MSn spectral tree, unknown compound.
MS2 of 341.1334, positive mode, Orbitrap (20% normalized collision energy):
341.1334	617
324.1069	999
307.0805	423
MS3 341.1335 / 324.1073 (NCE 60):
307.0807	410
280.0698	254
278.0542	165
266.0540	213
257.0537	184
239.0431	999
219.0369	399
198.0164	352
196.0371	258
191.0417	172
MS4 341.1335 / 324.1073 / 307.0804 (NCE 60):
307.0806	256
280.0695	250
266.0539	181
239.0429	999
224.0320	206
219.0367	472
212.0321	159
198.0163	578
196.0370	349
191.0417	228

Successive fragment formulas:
C14H16F3N6O+, minus H3N gives C14H13F3N5O+, minus H3N gives C14H10F3N4O+
{"adduct": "[M+H]+", "formula": "C14H15F3N6O", "smiles": "n1c(NCCN)ncc(C(N)=O)c1Nc1cccc(C(F)(F)F)c1", "name": "Syk Inhibitor II"}
